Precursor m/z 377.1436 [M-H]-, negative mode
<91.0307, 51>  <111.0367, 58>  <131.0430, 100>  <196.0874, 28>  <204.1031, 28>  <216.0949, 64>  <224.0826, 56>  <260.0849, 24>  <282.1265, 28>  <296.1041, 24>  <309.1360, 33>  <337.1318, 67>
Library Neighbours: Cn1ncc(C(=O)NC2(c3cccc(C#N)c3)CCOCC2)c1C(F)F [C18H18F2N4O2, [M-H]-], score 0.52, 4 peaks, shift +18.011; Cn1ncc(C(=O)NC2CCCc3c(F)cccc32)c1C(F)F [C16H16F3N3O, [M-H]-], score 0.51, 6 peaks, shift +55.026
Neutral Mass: 378.1503
Candidate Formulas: C18H20F2N4O3 (+1.4 ppm), C17H28Cl2N2O3 (+8.4 ppm), C10H21F3N6O6 (+9.0 ppm); 106 CHNOPSFCl formulas within 10 ppm
Formula: C18H20F2N4O3
Fragments: 337.1318 C18H17N4O3-, 309.1360 C17H17N4O2-, 224.0826 C13H10N3O-, 204.1031 C12H14NO2-, 196.0874 C12H10N3-, 131.0430 C5H5F2N2-, 111.0367 C5H4FN2-, 91.0307 C5H3N2-
Rdbe: 10
Smiles: Cc1ccc(NC(=O)c2cnn(C)c2C(F)F)cc1C(=O)N1CCOCC1
Instrument: Bruker timsTOF Pro 2
Collision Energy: 40 eV
Ccs: 190.5
